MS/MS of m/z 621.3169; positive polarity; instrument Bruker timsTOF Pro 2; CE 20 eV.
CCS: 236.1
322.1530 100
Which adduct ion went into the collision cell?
[2M+Na]+
Computed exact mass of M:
299.1634
Which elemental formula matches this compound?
C17H21N3O2
